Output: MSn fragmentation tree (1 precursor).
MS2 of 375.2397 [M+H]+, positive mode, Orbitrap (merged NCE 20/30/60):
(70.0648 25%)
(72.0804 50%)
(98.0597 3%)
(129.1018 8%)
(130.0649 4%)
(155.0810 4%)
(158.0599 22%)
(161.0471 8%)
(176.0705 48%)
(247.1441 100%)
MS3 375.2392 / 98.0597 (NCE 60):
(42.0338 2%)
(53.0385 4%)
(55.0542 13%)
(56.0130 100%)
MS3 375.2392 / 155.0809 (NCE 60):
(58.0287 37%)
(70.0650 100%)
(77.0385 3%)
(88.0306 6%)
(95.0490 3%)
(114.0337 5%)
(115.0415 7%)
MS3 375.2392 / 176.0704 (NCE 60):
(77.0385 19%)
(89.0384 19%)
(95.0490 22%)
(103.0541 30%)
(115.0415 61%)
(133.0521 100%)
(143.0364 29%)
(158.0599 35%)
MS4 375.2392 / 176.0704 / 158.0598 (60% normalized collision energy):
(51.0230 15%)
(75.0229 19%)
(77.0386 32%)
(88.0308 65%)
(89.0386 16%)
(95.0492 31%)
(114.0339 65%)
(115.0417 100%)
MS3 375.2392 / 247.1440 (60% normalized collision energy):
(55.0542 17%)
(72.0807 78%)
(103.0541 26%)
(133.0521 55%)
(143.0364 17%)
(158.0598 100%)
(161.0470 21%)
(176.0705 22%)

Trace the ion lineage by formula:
C20H31N4O3+, minus C15H23N3O2 gives C5H8NO+
C20H31N4O3+, minus C13H20N2O gives C7H11N2O2+
C20H31N4O3+, minus C10H21N3O gives C10H10NO2+, minus H2O gives C10H8NO+
C20H31N4O3+, minus C6H12N2O gives C14H19N2O2+
Q: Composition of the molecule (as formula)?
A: C20H30N4O3
Q: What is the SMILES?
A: CNC(=O)C1CCCN1C(=O)NCC(c1cccc(OC)c1)N1CCCC1
